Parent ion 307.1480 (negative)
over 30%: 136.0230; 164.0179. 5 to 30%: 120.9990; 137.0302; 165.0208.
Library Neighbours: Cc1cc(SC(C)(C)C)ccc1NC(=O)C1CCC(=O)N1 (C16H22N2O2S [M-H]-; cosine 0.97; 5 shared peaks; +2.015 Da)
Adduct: [M-H]-
Candidate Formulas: C16H24N2O2S (-1.9 ppm), C16H21F5 (-3.5 ppm), C13H26Cl2N4 (+5.9 ppm), C21H21FO (-7.7 ppm); 28 CHNOPSFCl formulas within 10 ppm
Formula: C16H24N2O2S
Fragments: 164.0179 C8H6NOS-; 136.0230 C7H6NS-
Groups: amide, thioether, benzene ring
Smiles: CCC(=O)NCC(=O)Nc1ccc(SC(C)CC)cc1C
Name: N-({[4-(butan-2-ylsulfanyl)-2-methylphenyl]carbamoyl}methyl)propanamide
Instrument: Bruker timsTOF Pro 2
Collision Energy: 60 eV
Ccs: 185.0
